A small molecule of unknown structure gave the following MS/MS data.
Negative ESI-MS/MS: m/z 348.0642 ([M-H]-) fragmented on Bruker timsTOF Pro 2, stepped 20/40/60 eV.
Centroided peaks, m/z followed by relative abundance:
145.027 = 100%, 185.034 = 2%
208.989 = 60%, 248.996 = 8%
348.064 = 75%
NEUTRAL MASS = 349.0708
PRECURSOR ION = C13H13F3N3O3S-
FRAGMENTS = 208.989 C7H4F3O2S-; 145.027 C7H4F3-
FORMULA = C13H14F3N3O3S
RDBE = 7
GROUPS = sulfonamide; benzene ring; trifluoromethyl
SMILES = CC(C)(C)c1nc(NS(=O)(=O)c2ccccc2C(F)(F)F)no1
NAME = N-(5-tert-butyl-1,2,4-oxadiazol-3-yl)-2-(trifluoromethyl)benzene-1-sulfonamide
